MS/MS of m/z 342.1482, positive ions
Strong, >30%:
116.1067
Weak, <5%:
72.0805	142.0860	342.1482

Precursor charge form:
[M+H]+
Molecular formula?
C15H23N3O4S
What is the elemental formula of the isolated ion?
C15H24N3O4S+
Key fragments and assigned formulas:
116.1067 C6H14NO+
Which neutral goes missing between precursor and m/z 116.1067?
C9H10N2O3S
Molecular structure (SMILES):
CC1CN(C(=O)NCc2cccc(NS(C)(=O)=O)c2)CCCO1
MS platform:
Orbitrap ID-X
Energy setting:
NCE 15%
